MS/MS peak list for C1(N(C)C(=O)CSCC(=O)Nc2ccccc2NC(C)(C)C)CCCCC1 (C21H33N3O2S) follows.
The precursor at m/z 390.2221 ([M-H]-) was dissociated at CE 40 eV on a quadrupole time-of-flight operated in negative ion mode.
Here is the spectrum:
(106.054, 135)[C6H6N2-]  (107.061, 300)[C6H7N2-]  (145.041, 454)[C8H5N2O-]  (147.092, 105)[C9H11N2-]  (163.124, 1000)[C10H15N2-]
(189.103, 125)[C11H13N2O-]  (205.134, 185)[C12H17N2O-]  (236.099, 116)[C12H16N2OS-]
